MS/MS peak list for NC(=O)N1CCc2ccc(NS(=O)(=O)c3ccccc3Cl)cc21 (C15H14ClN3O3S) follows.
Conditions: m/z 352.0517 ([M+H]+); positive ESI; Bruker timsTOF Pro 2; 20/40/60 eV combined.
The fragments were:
MEDIUM, 5 to 30%: [79.054	104.050	105.057	111.000	116.050	117.057	118.053	131.061	132.045	132.068	133.052	160.063	307.030	352.053]
STRONG, over 30%: [106.065	133.077	159.056	335.026]
CCS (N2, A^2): 176.9
